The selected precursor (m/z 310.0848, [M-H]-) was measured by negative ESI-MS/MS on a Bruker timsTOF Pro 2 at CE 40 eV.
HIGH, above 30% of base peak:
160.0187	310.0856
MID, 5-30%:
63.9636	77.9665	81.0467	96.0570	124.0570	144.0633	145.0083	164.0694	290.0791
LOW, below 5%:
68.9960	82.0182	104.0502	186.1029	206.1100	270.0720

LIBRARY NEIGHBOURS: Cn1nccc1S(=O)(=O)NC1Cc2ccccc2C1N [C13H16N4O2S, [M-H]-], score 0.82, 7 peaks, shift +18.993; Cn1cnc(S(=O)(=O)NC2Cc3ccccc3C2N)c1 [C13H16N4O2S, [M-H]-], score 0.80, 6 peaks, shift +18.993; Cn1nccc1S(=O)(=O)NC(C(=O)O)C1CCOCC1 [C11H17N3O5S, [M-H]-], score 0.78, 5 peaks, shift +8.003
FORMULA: C11H16F3N3O2S
SMILES: C1CCC(C(F)(F)F)CC1NS(=O)(=O)c1ccnn1C
NAME: 1-methyl-N-[3-(trifluoromethyl)cyclohexyl]-1H-pyrazole-5-sulfonamide
